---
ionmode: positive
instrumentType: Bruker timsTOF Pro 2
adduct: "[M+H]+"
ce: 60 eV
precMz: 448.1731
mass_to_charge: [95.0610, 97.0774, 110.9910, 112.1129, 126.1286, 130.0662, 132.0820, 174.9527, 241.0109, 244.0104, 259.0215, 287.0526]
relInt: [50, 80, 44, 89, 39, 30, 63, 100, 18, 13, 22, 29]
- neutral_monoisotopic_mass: 447.1650
- What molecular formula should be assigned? C22H29N3O3S2
- Write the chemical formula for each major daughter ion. 174.9527 C5H3O3S2+, 132.0820 C9H10N+, 112.1129 C7H14N+
- The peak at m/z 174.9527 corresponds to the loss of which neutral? C17H27N3
- Known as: N,N-diethyl-1-[3-(1,2,3,4-tetrahydroisoquinoline-2-sulfonyl)thiophene-2-carbonyl]pyrrolidin-3-amine
- Deduced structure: C(C)N(CC)C1CCN(C(=O)c2sccc2S(=O)(=O)N2CCc3ccccc3C2)C1
